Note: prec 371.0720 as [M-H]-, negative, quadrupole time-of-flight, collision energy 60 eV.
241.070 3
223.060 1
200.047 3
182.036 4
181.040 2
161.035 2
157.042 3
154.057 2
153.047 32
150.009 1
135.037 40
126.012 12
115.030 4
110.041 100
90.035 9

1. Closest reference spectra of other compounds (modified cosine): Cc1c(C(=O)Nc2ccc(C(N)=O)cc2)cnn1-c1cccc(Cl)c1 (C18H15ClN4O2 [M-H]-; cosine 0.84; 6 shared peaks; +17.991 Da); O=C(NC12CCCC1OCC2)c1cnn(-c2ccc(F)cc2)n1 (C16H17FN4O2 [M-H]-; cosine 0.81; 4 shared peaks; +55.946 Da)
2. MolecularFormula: C18H14ClFN4O2
3. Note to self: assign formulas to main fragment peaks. 182.036 C10H4N3O-; 153.047 C7H6FN2O-; 135.037 C7H4FN2-; 115.030 C7H3N2-; 110.041 C6H5FN-; 90.035 C6H4N-
4. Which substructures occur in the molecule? amide; benzene ring; pyrazole; aryl fluoride; aryl chloride
5. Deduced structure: c1(C(=O)Nc2ccc(C(N)=O)cc2F)cnn(-c2cccc(Cl)c2)c1C
